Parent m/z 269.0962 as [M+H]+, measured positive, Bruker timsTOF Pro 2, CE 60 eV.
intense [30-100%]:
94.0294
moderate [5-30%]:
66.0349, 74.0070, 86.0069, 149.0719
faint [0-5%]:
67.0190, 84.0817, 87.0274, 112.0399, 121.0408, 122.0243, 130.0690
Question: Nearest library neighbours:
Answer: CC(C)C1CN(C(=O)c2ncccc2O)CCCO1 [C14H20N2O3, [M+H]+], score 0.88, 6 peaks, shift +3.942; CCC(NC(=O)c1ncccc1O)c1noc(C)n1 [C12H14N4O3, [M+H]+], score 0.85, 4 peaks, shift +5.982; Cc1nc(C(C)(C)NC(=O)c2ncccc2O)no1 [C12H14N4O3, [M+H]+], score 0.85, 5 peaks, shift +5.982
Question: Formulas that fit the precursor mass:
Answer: C12H16N2O3S (+2.8 ppm), C17H13FO2 (-3.9 ppm), C13H9FN6 (+6.2 ppm); 29 CHNOPSFCl formulas within 10 ppm
Question: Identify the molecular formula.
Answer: C12H16N2O3S
Question: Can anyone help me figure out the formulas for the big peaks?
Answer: 149.0719 C8H9N2O+; 94.0294 C5H4NO+; 86.0069 C3H4NS+; 74.0070 C2H4NS+; 66.0349 C4H4N+
Question: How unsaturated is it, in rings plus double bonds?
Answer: 6
Question: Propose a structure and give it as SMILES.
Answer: CC1CN(C(=O)c2ncccc2O)CCS(=O)C1
